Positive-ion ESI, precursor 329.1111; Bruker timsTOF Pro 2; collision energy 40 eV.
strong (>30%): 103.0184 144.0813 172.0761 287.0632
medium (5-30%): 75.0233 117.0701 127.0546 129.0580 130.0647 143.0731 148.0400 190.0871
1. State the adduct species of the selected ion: [M+H]+
2. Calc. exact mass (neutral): 328.1035
3. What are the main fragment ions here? 172.0761 C11H10NO+, 148.0400 C5H7FNO3+, 144.0813 C10H10N+
4. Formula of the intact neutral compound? C15H15F3N2O3
5. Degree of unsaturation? 8
6. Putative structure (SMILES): O=C(COC(=O)c1ccc(N2CC=CC2)cc1)NCC(F)(F)F
